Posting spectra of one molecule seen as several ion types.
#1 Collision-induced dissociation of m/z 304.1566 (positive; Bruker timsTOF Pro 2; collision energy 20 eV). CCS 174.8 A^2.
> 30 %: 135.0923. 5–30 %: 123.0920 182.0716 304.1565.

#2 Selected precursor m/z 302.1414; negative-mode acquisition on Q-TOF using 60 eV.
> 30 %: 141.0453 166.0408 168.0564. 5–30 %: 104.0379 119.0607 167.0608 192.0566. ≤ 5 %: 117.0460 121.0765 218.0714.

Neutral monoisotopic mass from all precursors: 303.1493 from 304.1566 as [M+H]+, 303.1487 from 302.1414 as [M-H]-.
{"formula": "C18H17N5", "fragments": "from the [M+H]+ precursor, 182.0716 C11H8N3+, 135.0923 C8H11N2+, 123.0920 C7H11N2+", "smiles": "Cn1nc2c(c1CNc1cc(C#N)c3ccccc3n1)CCC2", "name": "2-[({2-methyl-2H,4H,5H,6H-cyclopenta[c]pyrazol-3-yl}methyl)amino]quinoline-4-carbonitrile"}
